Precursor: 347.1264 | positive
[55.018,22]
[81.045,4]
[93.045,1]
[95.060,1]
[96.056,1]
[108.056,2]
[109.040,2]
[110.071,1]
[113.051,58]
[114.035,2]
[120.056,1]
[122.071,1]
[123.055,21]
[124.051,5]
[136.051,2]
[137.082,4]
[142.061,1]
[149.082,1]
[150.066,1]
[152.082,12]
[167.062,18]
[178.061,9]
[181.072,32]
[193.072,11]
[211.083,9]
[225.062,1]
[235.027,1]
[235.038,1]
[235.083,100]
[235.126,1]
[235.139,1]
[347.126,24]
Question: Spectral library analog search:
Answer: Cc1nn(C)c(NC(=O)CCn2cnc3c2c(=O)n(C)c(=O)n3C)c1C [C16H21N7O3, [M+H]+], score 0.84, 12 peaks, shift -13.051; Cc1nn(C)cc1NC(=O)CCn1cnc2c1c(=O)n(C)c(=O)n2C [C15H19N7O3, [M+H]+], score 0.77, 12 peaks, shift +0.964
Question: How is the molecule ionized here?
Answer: [M+H]+
Question: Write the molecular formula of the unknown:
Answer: C15H15FN6O3
Question: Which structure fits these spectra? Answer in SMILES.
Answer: C(Cn1cnc2c1c(=O)n(C)c(=O)n2C)C(=O)Nc1ccncc1F
Question: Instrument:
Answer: Orbitrap ID-X
Question: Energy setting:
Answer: merged NCE 20/30/60
